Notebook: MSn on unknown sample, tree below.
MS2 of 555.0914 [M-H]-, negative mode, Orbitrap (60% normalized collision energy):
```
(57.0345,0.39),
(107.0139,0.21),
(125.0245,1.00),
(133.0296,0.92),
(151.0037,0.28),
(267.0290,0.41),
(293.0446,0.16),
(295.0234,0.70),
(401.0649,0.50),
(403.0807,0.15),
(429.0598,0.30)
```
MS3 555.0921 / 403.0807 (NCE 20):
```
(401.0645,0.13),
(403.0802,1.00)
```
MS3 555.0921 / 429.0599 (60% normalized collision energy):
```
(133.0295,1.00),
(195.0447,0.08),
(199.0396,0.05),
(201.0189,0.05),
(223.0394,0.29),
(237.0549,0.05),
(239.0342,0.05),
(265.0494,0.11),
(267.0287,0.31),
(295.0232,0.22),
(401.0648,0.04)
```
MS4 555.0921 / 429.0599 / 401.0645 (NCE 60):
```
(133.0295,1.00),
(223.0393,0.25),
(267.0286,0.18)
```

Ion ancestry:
C30H19O11-, minus C7H4O4 gives C23H15O7-
C30H19O11-, minus C6H6O3 gives C24H13O8-, minus CO gives C23H13O7-
1. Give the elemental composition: C30H20O11
2. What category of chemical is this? Flavonoids / Biflavonoids and polyflavonoids
3. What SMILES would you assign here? O=C1c2c(O)cc(O)cc2OC(c2ccc(O)c(O)c2)C1c1c(O)cc(O)c2c(=O)cc(-c3ccc(O)cc3)oc12
4. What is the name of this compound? 3'-Hydroxy-Volkensiflavon
5. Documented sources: Garcinia nervosa
